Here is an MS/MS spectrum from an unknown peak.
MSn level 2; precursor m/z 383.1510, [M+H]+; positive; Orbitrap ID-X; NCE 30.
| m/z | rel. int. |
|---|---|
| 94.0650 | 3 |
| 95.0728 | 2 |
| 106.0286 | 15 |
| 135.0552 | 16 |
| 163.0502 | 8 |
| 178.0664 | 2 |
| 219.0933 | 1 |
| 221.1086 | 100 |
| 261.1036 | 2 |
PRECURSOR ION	C20H20FN4O3+
FORMULA	C20H19FN4O3
RDBE	13
GROUPS	amide, benzene ring, pyridine, piperidine, aryl fluoride
SMILES	C1(c2noc3cc(F)ccc23)CCN(C(=O)CNC(=O)c2cccnc2)CC1
